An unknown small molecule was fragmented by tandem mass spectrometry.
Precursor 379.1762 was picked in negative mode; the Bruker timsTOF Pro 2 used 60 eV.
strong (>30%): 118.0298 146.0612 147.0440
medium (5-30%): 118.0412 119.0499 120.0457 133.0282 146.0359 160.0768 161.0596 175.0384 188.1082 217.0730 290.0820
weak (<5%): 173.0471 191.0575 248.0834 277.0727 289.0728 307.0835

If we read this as [M-H]-, the neutral should be 379.1762 + 1.0073 = 380.1835 Da.
Mass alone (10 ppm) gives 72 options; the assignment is C21H24N4O3, error -3.6 ppm, RDBE 12.
Product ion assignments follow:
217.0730 C10H9N4O2-, loss of C11H14O
188.1082 C12H14NO-, loss of C9H9N3O2
161.0596 C10H9O2-, loss of C11H14N4O
160.0768 C10H10NO-, loss of C11H13N3O2
147.0440 C9H7O2-, loss of C12H16N4O
146.0612 C9H8NO-, loss of C12H15N3O2
146.0359 C7H4N3O-, loss of C14H19NO2
119.0499 C8H7O-, loss of C13H16N4O2
118.0412 C6H4N3-, loss of C15H19NO3
Fragment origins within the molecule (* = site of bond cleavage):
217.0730 *CCN(*)C(=O)c1cnc2c(cnn2C)c1O
188.1082 *Oc1ccc(C2CCCCCN2*)cc1
146.0359 *c1cnc2c(cnn2C)c1O
119.0499 *C(*)c1ccc(OC)cc1
Everything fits COc1ccc(C2CCCCCN2C(=O)c2cnc3c(cnn3C)c2O)cc1, a C21H24N4O3 molecule.
